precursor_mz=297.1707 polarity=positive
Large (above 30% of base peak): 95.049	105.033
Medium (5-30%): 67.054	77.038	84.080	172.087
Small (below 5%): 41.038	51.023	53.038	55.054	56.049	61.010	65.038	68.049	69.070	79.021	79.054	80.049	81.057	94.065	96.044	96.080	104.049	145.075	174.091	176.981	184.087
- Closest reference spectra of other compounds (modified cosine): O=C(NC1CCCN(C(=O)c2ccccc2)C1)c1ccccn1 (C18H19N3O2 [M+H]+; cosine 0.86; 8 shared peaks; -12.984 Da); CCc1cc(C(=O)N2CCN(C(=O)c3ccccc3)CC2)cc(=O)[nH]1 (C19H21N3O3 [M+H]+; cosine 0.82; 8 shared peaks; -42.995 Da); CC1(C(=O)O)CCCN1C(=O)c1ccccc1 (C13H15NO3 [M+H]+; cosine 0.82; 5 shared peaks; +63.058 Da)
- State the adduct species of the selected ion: [M+H]+
- Candidate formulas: C17H20N4O (-1.0 ppm), C12H20F4N4 (+3.4 ppm), C14H21FN4O2 (-4.8 ppm); 11 CHNOPSFCl formulas within 5 ppm
- Composition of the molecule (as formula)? C17H20N4O
- What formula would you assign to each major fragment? 172.087 C10H10N3+; 105.033 C7H5O+; 96.080 C6H10N+; 95.049 C6H7O+; 84.080 C5H10N+; 77.038 C6H5+; 68.049 C4H6N+; 67.054 C5H7+
- Functional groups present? amide, benzene ring, pyrrolidine
- SMILES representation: O=C(c1ccccc1)N1CCC(Cn2cc(C3CC3)nn2)C1
- Instrument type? Orbitrap ID-X
- Which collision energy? NCE 60
